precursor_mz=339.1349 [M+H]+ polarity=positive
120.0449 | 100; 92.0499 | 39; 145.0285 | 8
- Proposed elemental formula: C19H18N2O4
- Annotate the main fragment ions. 145.0285 C9H5O2+; 120.0449 C7H6NO+; 92.0499 C6H6N+
- Suggested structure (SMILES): c1cc(C(=O)NCCCO)ccc1NC(=O)c1coc2ccccc12
- Proper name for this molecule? N-{4-[(3-hydroxypropyl)carbamoyl]phenyl}-1-benzofuran-3-carboxamide
- MS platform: Bruker timsTOF Pro 2
- Energy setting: 60 eV
- CCS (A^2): 184.6
